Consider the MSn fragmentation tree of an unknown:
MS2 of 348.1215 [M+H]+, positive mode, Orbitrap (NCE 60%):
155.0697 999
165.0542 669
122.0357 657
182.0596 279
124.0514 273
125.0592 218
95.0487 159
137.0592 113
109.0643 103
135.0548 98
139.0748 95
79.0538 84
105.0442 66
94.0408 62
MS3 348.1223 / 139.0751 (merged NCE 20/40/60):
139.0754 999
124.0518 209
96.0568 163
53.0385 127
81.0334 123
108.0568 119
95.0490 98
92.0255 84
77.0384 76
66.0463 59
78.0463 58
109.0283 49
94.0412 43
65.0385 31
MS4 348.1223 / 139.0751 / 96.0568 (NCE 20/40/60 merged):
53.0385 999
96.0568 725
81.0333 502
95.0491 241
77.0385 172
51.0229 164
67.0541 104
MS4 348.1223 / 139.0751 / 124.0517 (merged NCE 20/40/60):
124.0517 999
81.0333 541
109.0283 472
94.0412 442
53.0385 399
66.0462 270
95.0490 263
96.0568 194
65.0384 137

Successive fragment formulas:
C21H18NO4+, minus C13H7NO2 gives C8H11O2+, minus C2H3O gives C6H8O+
C21H18NO4+, minus C13H7NO2 gives C8H11O2+, minus CH3 gives C7H8O2+
formula: C21H17NO4
smiles: COc1cc(OC)cc(C(=O)Nc2ccc3c(c2)oc2ccccc23)c1
